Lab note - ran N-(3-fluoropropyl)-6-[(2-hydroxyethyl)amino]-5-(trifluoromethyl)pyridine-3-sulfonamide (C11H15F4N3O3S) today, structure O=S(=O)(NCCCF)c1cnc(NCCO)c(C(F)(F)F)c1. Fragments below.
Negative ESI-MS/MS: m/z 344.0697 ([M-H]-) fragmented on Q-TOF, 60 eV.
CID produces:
  185.033 -- 28 <C8H4F3N2->
  174.041 -- 56
  173.034 -- 63
  161.034 -- 41
  160.026 -- 20
  146.023 -- 37 <C6H3F3N->
  145.041 -- 31
  145.015 -- 85
  141.027 -- 15 <C6H3F2N2->
  140.019 -- 14 <C3H7FNO2S->
  135.036 -- 100
  134.028 -- 75
  126.017 -- 18
  125.009 -- 42 <C3H6FO2S->
  117.045 -- 36 <C7H5N2->
  115.030 -- 18 <C7H3N2->
CCS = 170.5
